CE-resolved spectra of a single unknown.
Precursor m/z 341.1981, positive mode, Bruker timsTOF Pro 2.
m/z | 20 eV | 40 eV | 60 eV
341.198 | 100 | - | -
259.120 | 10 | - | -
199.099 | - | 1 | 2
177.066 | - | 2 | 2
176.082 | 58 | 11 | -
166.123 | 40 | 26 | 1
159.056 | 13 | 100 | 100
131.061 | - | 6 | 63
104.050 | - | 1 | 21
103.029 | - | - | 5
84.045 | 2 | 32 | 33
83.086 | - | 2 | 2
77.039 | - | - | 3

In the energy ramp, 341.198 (C19H25N4O2+) starts as the base peak and 159.056 (C9H7N2O+) ends as it.
Adduct	[M+H]+
Formula	C19H24N4O2
Smiles	N(C(=O)c1cn2c(C)cccc2n1)C1CC(=O)N(C2CCCCC2)C1
